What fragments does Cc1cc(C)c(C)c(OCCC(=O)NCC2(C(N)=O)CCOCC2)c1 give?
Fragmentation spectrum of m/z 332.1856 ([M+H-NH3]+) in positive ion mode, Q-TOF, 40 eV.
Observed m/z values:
m/z: 149.097 Int.: 100 "C10H13O+" / m/z: 119.086 Int.: 47 "C9H11+" / m/z: 191.107 Int.: 47 "C12H15O2+" / m/z: 97.065 Int.: 42 "C6H9O+" / m/z: 168.103 Int.: 19 "C9H14NO2+" / m/z: 137.095 Int.: 14 "C9H13O+" / m/z: 95.050 Int.: 9 "C6H7O+" / m/z: 96.082 Int.: 8 "C6H10N+" / m/z: 114.090 Int.: 8 "C6H12NO+" / m/z: 67.055 Int.: 6 "C5H7+" / m/z: 84.082 Int.: 5 "C5H10N+" / m/z: 79.055 Int.: 5 "C6H7+"
